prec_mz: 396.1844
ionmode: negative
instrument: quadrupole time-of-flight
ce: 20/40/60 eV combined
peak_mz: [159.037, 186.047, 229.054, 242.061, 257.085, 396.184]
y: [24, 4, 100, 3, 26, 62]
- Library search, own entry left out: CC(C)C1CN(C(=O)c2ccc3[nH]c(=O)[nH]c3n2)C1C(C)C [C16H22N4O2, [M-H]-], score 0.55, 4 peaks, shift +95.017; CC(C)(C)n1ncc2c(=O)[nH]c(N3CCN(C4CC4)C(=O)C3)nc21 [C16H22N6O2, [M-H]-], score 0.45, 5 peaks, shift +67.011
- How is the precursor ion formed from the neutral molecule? [M-H]-
- Formula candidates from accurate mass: C21H24FN5O2 (+0.7 ppm), C15H29ClFN5O4 (+6.2 ppm), C17H30ClF2N3O3 (-6.8 ppm), C23H27NO5 (+6.9 ppm); 68 CHNOPSFCl formulas within 10 ppm
- Chemical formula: C21H24FN5O2
- Groups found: amide, benzene ring, pyrazole, pyrimidine, aryl fluoride
- Annotated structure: CC(C(=O)NC1CCCCCC1)n1cnc2c(cnn2-c2ccc(F)cc2)c1=O
